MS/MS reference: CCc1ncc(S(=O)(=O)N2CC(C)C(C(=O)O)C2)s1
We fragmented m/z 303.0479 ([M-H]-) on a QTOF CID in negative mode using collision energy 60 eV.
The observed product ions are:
medium (5 to 30%): [77.9654; 91.9809]
tall (over 30%): [112.0217]
